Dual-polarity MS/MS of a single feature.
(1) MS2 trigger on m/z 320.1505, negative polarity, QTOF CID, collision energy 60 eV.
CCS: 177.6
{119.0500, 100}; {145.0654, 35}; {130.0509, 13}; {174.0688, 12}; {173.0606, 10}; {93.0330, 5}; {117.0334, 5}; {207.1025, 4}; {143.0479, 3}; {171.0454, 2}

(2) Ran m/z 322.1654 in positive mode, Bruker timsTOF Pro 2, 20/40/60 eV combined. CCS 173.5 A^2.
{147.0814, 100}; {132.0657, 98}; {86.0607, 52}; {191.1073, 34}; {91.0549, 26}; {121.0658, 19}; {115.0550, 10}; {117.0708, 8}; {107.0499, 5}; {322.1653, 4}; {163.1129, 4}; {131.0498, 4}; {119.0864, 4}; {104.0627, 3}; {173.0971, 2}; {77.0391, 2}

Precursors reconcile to 321.1578 from 320.1505 as [M-H]-; 321.1581 from 322.1654 as [M+H]+.
FORMULA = C17H23NO5
FRAGMENTS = from the [M-H]- precursor, 174.0688 C11H10O2-, 173.0606 C11H9O2-, 145.0654 C10H9O-, 130.0509 C5H8NO3-, 119.0500 C8H7O-
SMILES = COc1ccc(CCCCC(=O)N2CCOCC2C(=O)O)cc1
